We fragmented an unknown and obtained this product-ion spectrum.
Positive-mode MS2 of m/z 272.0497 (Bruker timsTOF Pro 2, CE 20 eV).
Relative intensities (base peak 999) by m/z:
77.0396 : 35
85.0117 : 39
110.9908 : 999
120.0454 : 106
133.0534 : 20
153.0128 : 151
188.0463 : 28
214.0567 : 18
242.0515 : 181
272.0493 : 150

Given [M+H]+, one obtains M = 272.0497 - 1.0073 = 271.0424 Da.
formula_candidates=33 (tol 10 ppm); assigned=C13H9N3O2S; error=+3.2 ppm; rdbe=11
Observed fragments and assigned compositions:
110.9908 C5H3OS+, loss of C8H7N3O
85.0117 C4H5S+, loss of C9H5N3O2
77.0396 C6H5+, loss of C7H5N3O2S; phenyl
Bond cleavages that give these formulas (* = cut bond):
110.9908 *C(=O)c1cccs1
85.0117 *c1cccs1
77.0396 *c1ccccc1
Identity: N-(4-phenyl-1,2,5-oxadiazol-3-yl)thiophene-2-carboxamide, C13H9N3O2S, structure o1nc(NC(=O)c2cccs2)c(-c2ccccc2)n1.
